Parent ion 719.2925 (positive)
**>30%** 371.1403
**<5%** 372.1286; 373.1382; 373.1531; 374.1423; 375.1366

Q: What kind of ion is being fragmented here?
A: [2M+Na]+
Q: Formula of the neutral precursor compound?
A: C18H24N2O3S
Q: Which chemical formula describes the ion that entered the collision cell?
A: C36H48N4NaO6S2+
Q: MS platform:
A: Bruker timsTOF Pro 2
Q: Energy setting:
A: 40 eV
Q: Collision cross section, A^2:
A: 276.2
